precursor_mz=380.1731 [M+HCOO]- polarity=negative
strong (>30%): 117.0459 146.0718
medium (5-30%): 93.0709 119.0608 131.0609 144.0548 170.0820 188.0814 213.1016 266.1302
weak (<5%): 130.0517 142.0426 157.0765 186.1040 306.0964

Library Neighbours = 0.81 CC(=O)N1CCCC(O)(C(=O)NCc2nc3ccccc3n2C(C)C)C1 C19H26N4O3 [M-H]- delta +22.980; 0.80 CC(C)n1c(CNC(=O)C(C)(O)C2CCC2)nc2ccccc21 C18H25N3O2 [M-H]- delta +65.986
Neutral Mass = 335.1746
Candidate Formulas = C19H21N5O (+0.9 ppm), C11H25N7O3S (+2.8 ppm), C12H26N5O4P (+7.9 ppm); 28 CHNOPSFCl formulas within 10 ppm
Formula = C19H21N5O
Fragments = 146.0718 C8H8N3-, 117.0459 C7H5N2-, 93.0709 C7H9-
Smiles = C#CCCC1(CCC(=O)NCc2nc3ccccc3n2C2CC2)N=N1
Name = 3-[3-(but-3-yn-1-yl)-3H-diazirin-3-yl]-N-[(1-cyclopropyl-1H-1,3-benzodiazol-2-yl)methyl]propanamide
Instrument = Bruker timsTOF Pro 2
Collision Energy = 40 eV
Ccs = 193.1
